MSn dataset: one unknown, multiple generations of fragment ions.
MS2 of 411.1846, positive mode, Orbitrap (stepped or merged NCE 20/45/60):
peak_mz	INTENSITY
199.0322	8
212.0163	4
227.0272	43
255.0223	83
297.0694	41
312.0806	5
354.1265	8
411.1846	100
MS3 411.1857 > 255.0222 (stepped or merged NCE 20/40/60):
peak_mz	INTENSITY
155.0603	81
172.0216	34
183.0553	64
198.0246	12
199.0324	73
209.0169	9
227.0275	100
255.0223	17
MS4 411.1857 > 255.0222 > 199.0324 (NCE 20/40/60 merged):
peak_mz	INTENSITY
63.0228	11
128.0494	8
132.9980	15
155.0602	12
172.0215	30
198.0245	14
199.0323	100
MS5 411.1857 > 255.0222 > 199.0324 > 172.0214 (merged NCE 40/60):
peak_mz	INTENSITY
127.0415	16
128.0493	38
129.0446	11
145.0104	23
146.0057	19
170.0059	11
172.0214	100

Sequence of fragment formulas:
C22H27N4O2S+ -(C9H20N2)-> C13H7N2O2S+ -(C2O2)-> C11H7N2S+ -(CHN)-> C10H6NS+
Ion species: [M+H]+
Which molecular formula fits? C22H26N4O2S
Structure, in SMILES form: CC(C)N1C(=O)c2cccnc2Sc2cc(C(=O)N3CCCN(C)CC3)ccc21
